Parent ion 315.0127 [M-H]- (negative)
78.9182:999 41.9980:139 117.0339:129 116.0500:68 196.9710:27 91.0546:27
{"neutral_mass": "316.0211", "formula": "C15H13BrN2O", "fragments": "117.0339 C8H5O-, 116.0500 C8H6N-, 78.9182 Br-, 41.9980 CNO-", "smiles": "O=C(Cc1ccccc1)NN=Cc1ccc(Br)cc1", "instrument": "Orbitrap ID-X", "collision_energy": "60% (normalized)"}
